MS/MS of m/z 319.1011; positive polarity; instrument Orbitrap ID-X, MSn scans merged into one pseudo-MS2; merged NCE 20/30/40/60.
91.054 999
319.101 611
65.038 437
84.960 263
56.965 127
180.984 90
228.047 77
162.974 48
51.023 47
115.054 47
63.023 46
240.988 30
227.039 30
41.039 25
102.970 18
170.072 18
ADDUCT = [M+H]+
FORMULA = C18H14N4S
FRAGMENTS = 228.047 C11H8N4S+, 91.054 C7H7+
GROUPS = thioether, benzene ring
SMILES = c1cccc(CSc2nnc3ccc(-c4ccccc4)nn23)c1
